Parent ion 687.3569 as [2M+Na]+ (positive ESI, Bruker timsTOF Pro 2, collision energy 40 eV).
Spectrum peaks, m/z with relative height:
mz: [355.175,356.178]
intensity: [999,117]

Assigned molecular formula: C17H24N4O3. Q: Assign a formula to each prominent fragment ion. 355.175 C17H24N4NaO3+.
